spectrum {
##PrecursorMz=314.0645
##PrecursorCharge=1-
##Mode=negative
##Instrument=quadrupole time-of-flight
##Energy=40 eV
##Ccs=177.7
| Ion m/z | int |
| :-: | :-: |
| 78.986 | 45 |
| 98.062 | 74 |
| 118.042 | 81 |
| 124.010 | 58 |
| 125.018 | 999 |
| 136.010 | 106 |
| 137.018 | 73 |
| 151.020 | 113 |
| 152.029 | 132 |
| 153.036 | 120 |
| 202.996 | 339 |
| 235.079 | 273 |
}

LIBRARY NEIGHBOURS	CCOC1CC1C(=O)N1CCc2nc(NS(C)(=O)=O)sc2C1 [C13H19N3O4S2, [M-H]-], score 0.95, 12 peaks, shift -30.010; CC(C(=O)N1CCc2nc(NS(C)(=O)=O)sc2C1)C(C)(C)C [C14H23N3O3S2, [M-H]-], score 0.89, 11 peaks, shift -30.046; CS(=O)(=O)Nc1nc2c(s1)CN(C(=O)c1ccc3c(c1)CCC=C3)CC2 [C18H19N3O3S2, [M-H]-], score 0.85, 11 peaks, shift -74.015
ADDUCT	[M-H]-
FORMULA	C12H17N3O3S2
PRECURSOR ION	C12H16N3O3S2-
SMILES	CS(=O)(=O)Nc1nc2c(s1)CN(C(=O)CC1CC1)CC2
